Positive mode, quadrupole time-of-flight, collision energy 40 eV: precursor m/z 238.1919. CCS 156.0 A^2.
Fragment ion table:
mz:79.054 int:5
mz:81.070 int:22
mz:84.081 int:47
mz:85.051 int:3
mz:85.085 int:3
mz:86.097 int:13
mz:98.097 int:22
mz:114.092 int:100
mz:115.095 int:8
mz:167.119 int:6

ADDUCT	[M+H-H2O]+
NEUTRAL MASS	255.1947
CANDIDATE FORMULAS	C13H25N3O2 (+2.0 ppm)
FORMULA	C13H25N3O2
PRECURSOR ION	C13H24N3O+
SMILES	CCN1CCOC(C(=O)NC2CCCCC2N)C1
